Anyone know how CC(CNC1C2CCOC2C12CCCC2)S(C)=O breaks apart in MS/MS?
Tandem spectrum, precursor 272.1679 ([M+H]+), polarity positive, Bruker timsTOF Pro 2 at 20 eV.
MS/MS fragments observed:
{81.070(0.04) C6H9+;83.050(0.06) C5H7O+;97.088(0.05) C6H11N+;105.070(0.05) C8H9+;107.087(0.06) C8H11+;112.112(0.02) C7H14N+;122.064(0.10) C4H12NOS+;122.097(0.02) C8H12N+;133.102(0.09) C10H13+;151.112(0.49) C10H15O+;208.171(1.00) C13H22NO+;272.169(0.54) C14H26NO2S+}
